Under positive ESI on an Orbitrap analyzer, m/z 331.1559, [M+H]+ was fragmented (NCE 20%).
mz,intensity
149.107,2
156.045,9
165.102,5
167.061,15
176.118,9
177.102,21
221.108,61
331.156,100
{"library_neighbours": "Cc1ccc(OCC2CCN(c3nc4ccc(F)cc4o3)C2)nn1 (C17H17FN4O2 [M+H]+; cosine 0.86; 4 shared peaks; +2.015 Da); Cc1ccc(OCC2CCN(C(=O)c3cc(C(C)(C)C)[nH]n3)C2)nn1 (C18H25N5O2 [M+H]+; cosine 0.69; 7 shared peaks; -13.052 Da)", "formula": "C17H19FN4O2", "fragments": "221.108 C12H14FN2O+, 177.102 C10H13N2O+, 176.118 C10H14N3+, 167.061 C8H8FN2O+, 165.102 C9H13N2O+", "rdbe": "10", "smiles": "Cc1ccc(OCC2CCN(C(=O)c3cc(C)c(F)cn3)C2)nn1"}
